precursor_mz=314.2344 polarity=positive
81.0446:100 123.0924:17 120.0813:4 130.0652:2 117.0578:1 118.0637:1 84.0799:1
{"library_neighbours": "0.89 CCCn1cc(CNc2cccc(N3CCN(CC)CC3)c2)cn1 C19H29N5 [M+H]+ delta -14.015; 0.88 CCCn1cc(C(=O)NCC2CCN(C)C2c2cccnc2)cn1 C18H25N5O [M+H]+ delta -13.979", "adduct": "[M+H]+", "neutral_mass": "313.2266", "candidate_formulas": "C18H27N5 (+1.5 ppm), C17H32ClN3 (-4.3 ppm), C17H31NO4 (+5.8 ppm); 6 CHNOPSFCl formulas within 10 ppm", "formula": "C18H27N5", "smiles": "CCCn1cc(CNCC2CCN(C)C2c2cccnc2)cn1", "instrument": "Bruker timsTOF Pro 2", "collision_energy": "60 eV", "ccs": "179.8"}
